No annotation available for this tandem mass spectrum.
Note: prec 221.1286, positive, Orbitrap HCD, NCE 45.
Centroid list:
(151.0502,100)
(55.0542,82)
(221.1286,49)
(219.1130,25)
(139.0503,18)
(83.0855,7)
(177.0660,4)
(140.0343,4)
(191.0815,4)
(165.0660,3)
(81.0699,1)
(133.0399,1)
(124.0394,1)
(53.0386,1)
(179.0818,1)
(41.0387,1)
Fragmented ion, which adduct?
[M+H]+
What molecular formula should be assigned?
C12H16N2O2
Tentative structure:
CC1CCCN(c2cc(C(=O)O)ccn2)C1
